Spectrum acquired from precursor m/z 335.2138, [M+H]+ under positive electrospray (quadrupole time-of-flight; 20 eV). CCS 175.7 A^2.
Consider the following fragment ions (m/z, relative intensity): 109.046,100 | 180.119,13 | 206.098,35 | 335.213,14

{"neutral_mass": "334.2057", "candidate_formulas": "C17H32FO3P (-2.4 ppm), C19H27FN2O2 (+2.6 ppm), C14H27F5N2O (+6.5 ppm), C16H28F6 (-9.0 ppm), C18H35ClOS (-9.5 ppm); 22 CHNOPSFCl formulas within 10 ppm", "formula": "C19H27FN2O2", "precursor_ion": "C19H28FN2O2+", "rdbe": "7", "smiles": "CC(NC(=O)N(Cc1ccccc1F)C1CCC1)C1CCOCC1"}
